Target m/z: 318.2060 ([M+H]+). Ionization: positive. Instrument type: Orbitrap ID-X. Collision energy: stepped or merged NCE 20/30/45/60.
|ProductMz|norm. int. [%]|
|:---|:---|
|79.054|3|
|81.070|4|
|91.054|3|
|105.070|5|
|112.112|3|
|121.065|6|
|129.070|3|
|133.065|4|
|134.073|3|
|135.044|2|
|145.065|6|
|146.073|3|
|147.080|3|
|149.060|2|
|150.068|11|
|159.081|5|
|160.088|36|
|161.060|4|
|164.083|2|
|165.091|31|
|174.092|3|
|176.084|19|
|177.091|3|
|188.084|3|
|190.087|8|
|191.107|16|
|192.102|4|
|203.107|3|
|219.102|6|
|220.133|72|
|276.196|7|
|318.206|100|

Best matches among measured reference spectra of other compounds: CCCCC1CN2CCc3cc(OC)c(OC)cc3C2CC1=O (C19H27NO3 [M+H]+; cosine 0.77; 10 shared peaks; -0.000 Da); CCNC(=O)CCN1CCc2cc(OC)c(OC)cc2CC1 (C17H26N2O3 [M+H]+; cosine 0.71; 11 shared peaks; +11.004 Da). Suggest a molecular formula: C19H27NO3. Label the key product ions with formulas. 276.196 C17H26NO2+, 220.133 C13H18NO2+, 191.107 C12H15O2+, 190.087 C11H12NO2+, 176.084 C11H12O2+, 165.091 C10H13O2+, 160.088 C11H12O+, 150.068 C9H10O2+. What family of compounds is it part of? Organoheterocyclic compounds / Tetrahydroisoquinolines. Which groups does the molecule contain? ketone, methoxy, tertiary amine, benzene ring. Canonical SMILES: COc1cc2c(cc1OC)C1CC(=O)C(CC(C)C)CN1CC2. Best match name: Tetrabenazine.
